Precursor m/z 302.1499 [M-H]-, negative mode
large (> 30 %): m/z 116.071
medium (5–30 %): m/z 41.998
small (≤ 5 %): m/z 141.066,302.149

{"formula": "C16H21N3O3", "precursor_ion": "C16H20N3O3-", "fragments": "116.071 C5H10NO2-; 41.998 CNO-", "smiles": "CC(C)C(NC(=O)NCCc1c[nH]c2ccccc12)C(=O)O", "instrument": "Orbitrap ID-X, MSn scans merged into one pseudo-MS2", "collision_energy": "stepped or merged NCE 15/20/40/60"}
